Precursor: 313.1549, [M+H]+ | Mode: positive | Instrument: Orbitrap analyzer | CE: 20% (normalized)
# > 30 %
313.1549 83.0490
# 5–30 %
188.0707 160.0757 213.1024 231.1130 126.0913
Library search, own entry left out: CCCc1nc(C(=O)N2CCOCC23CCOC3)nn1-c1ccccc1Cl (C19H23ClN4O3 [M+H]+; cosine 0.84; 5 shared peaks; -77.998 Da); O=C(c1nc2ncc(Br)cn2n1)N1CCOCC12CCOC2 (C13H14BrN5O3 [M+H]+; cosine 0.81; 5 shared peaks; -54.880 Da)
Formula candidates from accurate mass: C18H20N2O3 (+0.7 ppm), C11H26ClN4O2P (-1.8 ppm), C15H24ClF3O (+2.7 ppm), C15H27ClF2S (-4.4 ppm); 19 CHNOPSFCl formulas within 5 ppm
Anyone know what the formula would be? C18H20N2O3
What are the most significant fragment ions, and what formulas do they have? 231.1130 C13H15N2O2+, 213.1024 C13H13N2O+, 126.0913 C7H12NO+, 83.0490 C5H7O+
From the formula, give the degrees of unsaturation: 10
Which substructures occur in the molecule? amide; benzene ring; pyridine; morpholine
What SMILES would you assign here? Cc1cc(C(=O)N2CCOCC23CCOC3)nc2ccccc12
